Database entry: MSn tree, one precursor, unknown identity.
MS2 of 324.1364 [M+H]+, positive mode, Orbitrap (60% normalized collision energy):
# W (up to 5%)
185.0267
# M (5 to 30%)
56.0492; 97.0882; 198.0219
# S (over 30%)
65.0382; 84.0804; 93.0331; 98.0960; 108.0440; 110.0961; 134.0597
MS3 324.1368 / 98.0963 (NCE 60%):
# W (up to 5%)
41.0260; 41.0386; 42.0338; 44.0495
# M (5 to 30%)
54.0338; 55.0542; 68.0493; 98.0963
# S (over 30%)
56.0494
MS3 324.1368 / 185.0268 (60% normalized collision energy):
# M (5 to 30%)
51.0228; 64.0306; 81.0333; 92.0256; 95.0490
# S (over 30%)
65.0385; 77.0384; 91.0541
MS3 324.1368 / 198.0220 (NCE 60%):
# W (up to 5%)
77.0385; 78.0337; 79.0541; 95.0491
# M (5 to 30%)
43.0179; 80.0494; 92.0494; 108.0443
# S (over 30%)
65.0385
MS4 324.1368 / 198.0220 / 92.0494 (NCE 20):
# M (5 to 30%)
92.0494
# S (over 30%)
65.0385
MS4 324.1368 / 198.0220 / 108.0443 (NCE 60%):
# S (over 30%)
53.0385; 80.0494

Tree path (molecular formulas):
C15H22N3O3S+, minus C9H10N2O3S gives C6H12N+
C15H22N3O3S+, minus C7H14N2 gives C8H8NO3S+, minus C2H2O3S gives C6H6N+
formula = C15H21N3O3S
smiles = CC(=O)Nc1ccc(S(=O)(=O)N2CC(N3CCCC3)C2)cc1
